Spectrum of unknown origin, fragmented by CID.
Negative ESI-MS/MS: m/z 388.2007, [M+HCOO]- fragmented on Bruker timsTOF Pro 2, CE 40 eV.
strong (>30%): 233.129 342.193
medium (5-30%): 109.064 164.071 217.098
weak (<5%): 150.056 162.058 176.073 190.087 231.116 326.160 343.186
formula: C18H25N5O2
smiles: c1(CN2CCN(C(=O)c3ccc(C)c(OC)c3)CC2)n[nH]c(CC)n1
